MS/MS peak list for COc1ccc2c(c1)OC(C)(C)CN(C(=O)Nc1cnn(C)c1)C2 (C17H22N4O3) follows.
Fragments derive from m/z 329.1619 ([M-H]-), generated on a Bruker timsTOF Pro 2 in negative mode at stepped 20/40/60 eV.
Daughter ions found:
m/z, height, Ion
96.057, 92, C4H6N3-
121.029, 650, C7H5O2-
134.024, 63, 
136.052, 82, C6H6N3O-
176.072, 20, C10H10NO2-
193.109, 286, C9H13N4O-
206.119, 1000, C12H16NO2-
